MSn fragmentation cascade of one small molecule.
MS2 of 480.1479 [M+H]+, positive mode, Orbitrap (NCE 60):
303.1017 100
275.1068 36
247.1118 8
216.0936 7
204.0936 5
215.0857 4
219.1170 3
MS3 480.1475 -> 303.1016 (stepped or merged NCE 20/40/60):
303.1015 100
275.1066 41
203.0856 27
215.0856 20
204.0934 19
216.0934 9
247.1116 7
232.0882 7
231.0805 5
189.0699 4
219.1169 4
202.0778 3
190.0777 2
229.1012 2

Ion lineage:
C26H26NO6S+ -(C6H11NO3S)-> C20H15O3+
{"formula": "C26H25NO6S", "class": "Organoheterocyclic compounds / Benzofurans", "name": "EiM07-29218", "smiles": "CSCCC(NC(=O)Cc1c(C)c2cc3c(-c4ccc(C)cc4)coc3cc2oc1=O)C(=O)O"}
